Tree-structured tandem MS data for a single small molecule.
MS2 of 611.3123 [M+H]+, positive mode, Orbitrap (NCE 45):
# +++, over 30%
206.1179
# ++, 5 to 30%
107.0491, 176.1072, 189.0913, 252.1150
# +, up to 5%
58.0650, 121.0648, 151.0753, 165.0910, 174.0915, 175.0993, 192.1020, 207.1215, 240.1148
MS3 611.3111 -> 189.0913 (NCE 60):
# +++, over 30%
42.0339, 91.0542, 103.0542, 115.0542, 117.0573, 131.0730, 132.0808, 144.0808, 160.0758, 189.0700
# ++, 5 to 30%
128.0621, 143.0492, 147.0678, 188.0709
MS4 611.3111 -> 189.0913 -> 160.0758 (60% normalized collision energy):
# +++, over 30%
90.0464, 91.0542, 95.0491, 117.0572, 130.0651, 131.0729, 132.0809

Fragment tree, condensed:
C37H43N2O6+ -(C25H30N2O4)-> C12H13O2+
{"formula": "C37H42N2O6", "smiles": "COc1cc2c(cc1OC)C(Cc1ccc(O)c(Oc3cc4c(cc3OC)CCN(C)C4Cc3ccc(O)cc3)c1)N(C)CC2", "name": "Liensinine"}
